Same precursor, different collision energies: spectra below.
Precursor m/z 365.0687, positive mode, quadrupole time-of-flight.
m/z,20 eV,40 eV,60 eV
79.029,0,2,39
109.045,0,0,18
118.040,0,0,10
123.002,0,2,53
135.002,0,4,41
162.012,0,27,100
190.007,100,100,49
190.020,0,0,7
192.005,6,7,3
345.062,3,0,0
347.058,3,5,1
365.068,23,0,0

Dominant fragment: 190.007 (C8H4N3OS+) at low energy, 162.012 (C7H4N3S+) at high energy.
adduct: [M+H]+
fragments: 190.007 C8H4N3OS+; 162.012 C7H4N3S+; 79.029 C4H3N2+
formula: C16H11F3N4OS
name: N-[4-methyl-3-(trifluoromethyl)phenyl]-2-(pyrazin-2-yl)-1,3-thiazole-4-carboxamide
smiles: Cc1ccc(NC(=O)c2csc(-c3cnccn3)n2)cc1C(F)(F)F
